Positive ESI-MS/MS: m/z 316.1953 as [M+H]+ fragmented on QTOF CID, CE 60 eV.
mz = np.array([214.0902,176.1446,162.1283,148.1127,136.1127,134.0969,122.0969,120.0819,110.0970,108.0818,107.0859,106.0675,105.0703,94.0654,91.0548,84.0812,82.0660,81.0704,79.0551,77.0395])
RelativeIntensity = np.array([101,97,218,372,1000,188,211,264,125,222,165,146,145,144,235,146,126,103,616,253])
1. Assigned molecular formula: C16H29NO3S
2. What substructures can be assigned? tertiary amine, morpholine
3. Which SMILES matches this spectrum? CCS(=O)(=O)CCN1CC(C)(C)OC2(CC3CCC2C3)C1
4. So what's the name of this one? (1S,2R,4R)-4'-[2-(ethanesulfonyl)ethyl]-6',6'-dimethylspiro[bicyclo[2.2.1]heptane-2,2'-morpholine]
